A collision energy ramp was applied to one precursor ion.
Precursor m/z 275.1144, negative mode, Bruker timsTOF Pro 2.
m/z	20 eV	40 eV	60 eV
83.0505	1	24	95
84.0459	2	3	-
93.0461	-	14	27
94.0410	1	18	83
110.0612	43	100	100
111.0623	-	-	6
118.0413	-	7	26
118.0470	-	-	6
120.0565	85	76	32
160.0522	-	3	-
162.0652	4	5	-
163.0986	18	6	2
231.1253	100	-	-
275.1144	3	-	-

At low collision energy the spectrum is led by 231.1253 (C12H15N4O-); at high energy, 110.0612 (C6H8NO-) takes over.
Question: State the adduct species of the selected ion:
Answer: [M-H]-
Question: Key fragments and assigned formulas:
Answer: 231.1253 C12H15N4O-, 163.0986 C8H11N4-, 120.0565 C6H6N3-, 118.0413 C6H4N3-, 110.0612 C6H8NO-, 94.0410 C4H4N3-, 93.0461 C5H5N2-, 83.0505 C5H7O-
Question: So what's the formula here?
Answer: C13H16N4O3
Question: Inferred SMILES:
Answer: O=C(O)C1(C(=O)N2CCN(c3cccnn3)CC2)CC1
